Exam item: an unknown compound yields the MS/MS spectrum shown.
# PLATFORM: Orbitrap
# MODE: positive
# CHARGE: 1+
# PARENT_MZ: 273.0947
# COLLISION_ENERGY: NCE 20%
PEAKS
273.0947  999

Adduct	[M+H]+
Precursor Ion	C14H11F2N4+
Formula	C14H10F2N4
Rdbe	11
Groups	benzene ring; aryl fluoride
Smiles	c1(F)ccc(-c2nnn(-c3ccccc3F)c2N)cc1
Name	1-(2-fluorophenyl)-4-(4-fluorophenyl)-1H-1,2,3-triazol-5-amine
